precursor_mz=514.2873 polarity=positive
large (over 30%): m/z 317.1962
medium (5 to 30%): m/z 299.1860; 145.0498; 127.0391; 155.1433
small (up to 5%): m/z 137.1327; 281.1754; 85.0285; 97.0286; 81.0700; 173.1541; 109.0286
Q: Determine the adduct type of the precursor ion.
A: [M+NH4]+
Q: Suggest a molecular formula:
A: C22H40O12
Q: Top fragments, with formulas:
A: 317.1962 C16H29O6+; 299.1860 C16H27O5+; 155.1433 C10H19O+; 145.0498 C6H9O4+; 127.0391 C6H7O3+
Q: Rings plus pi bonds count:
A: 3
Q: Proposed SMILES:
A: CC(C)CCCCCCC(=O)OCC1OC(OC2OC(CO)C(O)C(O)C2O)C(O)C(O)C1O
Q: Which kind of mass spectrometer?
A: Orbitrap ID-X
Q: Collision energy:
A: 20% (normalized)
